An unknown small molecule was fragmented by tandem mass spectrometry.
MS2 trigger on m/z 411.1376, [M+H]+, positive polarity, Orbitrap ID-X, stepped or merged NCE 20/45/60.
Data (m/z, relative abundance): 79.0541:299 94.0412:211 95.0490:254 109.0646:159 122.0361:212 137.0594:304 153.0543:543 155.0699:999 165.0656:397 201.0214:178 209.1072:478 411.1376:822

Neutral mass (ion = [M+H]+): 411.1376 - 1.0073 = 410.1303 Da.
Candidate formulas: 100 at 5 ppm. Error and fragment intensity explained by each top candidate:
C22H22N2O4S +0.7 ppm, 100%
C14H18N8O7 +1.2 ppm, 100%
C12H20F2N8O4S +1.7 ppm, 100%
C19H23FN2O5S -2.1 ppm, 100%
Fragment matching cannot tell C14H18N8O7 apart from C22H22N2O4S; the correct formula is C22H22N2O4S (+0.7 ppm, RDBE 13).
Candidate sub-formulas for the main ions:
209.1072 C14H13N2+, loss of C8H10O4S
201.0214 C8H9O4S+, loss of C14H14N2
137.0594 C8H9O2+, loss of C14H14N2O2S
122.0361 C7H6O2+, loss of C15H17N2O2S
95.0490 C6H7O+, loss of C16H16N2O3S
94.0412 C6H6O+, loss of C16H17N2O3S
79.0541 C6H7+, loss of C16H16N2O4S
Substructure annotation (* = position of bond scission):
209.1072 *N1CCN=C1Cc1cccc2ccccc12
201.0214 *S(=O)(=O)c1ccc(OC)c(OC)c1
137.0594 *c1ccc(OC)c(OC)c1
The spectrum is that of 1-[(3,4-dimethoxyphenyl)sulfonyl]-2-(naphthylmethyl)-2-imidazoline, C22H22N2O4S, SMILES COc1ccc(S(=O)(=O)N2CCN=C2Cc2cccc3ccccc23)cc1OC.
Be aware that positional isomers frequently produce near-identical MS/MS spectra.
